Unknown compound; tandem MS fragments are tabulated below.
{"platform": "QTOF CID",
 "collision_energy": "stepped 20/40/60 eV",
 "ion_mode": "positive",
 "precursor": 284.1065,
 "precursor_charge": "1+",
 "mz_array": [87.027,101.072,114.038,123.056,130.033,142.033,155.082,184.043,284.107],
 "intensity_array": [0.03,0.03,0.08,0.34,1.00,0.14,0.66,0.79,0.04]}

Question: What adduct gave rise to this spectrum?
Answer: [M+H]+
Question: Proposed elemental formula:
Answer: C12H17N3O3S
Question: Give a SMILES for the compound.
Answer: COC(C)c1noc(CCn2c(C)c(C)sc2=O)n1
Question: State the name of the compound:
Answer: 3-{2-[3-(1-methoxyethyl)-1,2,4-oxadiazol-5-yl]ethyl}-4,5-dimethyl-2,3-dihydro-1,3-thiazol-2-one
